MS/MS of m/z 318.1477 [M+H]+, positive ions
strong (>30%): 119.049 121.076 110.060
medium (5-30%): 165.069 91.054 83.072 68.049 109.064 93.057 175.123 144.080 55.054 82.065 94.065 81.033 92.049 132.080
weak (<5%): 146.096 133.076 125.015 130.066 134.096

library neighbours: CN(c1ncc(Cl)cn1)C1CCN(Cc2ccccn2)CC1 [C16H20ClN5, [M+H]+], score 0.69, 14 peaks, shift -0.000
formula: C21H19NO2
fragments: 165.069 C13H9+; 119.049 C8H7O+; 91.054 C7H7+
diagnostic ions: 91.054 = benzyl/tropylium
groups: amide; alcohol; benzene ring
smiles: Cc1ccc(C(=O)Nc2cccc(C(O)c3ccccc3)c2)cc1
instrument: Orbitrap ID-X
collision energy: NCE 60
